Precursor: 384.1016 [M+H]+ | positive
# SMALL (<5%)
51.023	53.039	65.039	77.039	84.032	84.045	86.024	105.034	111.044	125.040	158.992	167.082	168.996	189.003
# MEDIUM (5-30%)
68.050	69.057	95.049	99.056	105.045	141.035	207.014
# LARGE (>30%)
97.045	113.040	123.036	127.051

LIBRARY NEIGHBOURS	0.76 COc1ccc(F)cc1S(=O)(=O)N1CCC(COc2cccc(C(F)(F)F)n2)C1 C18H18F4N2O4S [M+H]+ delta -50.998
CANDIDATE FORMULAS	C12H22F4NO4PS (0.0 ppm), C16H18FN3O5S (-2.1 ppm), C16H15F6NO3 (-3.4 ppm), C12H19F6N3S2 (+4.9 ppm); 72 CHNOPSFCl formulas within 5 ppm
FORMULA	C16H18FN3O5S
DIAGNOSTIC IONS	77.039 = phenyl
RDBE	9
SMILES	COc1cncc(OC2CCN(S(=O)(=O)c3cc(F)ccc3OC)C2)n1
INSTRUMENT	Orbitrap ID-X
COLLISION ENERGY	60% (normalized)
